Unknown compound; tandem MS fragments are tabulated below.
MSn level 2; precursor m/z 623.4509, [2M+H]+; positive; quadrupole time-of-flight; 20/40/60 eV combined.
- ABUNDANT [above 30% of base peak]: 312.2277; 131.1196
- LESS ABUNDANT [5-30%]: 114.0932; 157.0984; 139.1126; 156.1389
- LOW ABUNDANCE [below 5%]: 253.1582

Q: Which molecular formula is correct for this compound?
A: C16H29N3O3
Q: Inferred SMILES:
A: CCCNC(=O)CCNC(=O)NC1CCCC12CCOCC2
